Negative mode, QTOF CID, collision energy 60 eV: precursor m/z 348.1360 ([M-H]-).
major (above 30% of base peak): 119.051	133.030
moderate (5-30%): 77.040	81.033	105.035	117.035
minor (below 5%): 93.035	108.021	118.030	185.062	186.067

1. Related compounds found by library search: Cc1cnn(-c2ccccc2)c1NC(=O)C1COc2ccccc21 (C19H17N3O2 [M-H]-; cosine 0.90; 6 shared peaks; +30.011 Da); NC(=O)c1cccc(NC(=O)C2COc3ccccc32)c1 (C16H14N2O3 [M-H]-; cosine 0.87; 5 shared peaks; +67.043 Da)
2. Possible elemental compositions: C20H19N3O3 (+1.8 ppm), C12H23F4N3O2S (-4.1 ppm), C10H25F2N5O2S2 (+4.3 ppm), C13H16FN9O2 (+6.2 ppm); 65 CHNOPSFCl formulas within 10 ppm
3. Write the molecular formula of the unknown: C20H19N3O3
4. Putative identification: N-{1-[(4-methoxyphenyl)methyl]-1H-pyrazol-5-yl}-2,3-dihydro-1-benzofuran-3-carboxamide
5. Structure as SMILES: COc1ccc(Cn2nccc2NC(=O)C2COc3ccccc32)cc1
